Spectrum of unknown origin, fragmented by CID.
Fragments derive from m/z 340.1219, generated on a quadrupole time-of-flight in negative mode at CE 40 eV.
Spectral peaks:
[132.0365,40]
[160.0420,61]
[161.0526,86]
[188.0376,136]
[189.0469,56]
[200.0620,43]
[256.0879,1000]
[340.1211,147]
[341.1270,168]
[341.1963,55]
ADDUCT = [M-H]-
NEUTRAL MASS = 341.1288
PRECURSOR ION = C17H15FN5O2-
FORMULA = C17H16FN5O2
RDBE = 12
GROUPS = amide, benzene ring, pyrrolidine, pyrazole, aryl fluoride
SMILES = Cc1noc(C2CCN(C(=O)c3c[nH]nc3-c3ccc(F)cc3)C2)n1
